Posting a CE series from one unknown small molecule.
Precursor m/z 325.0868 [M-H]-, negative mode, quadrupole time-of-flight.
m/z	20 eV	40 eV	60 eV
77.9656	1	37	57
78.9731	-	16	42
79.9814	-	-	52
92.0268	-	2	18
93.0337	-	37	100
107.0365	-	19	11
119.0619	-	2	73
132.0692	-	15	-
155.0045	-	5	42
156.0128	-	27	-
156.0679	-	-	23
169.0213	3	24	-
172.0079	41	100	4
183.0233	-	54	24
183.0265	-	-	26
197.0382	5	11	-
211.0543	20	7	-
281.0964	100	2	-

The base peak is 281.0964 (C13H17N2O3S-) when the collision energy is low and 93.0337 (C6H5O-) when it is high.
Q: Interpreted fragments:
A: 281.0964 C13H17N2O3S-; 211.0543 C9H11N2O2S-; 197.0382 C8H9N2O2S-; 183.0233 C7H7N2O2S-; 172.0079 C6H6NO3S-; 169.0213 C7H7NO2S-; 156.0128 C6H6NO2S-; 155.0045 C6H5NO2S-
Q: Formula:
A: C14H18N2O5S
Q: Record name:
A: 2-(2-cyclopropylmorpholin-4-yl)-5-sulfamoylbenzoic acid
Q: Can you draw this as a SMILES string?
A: NS(=O)(=O)c1ccc(N2CCOC(C3CC3)C2)c(C(=O)O)c1
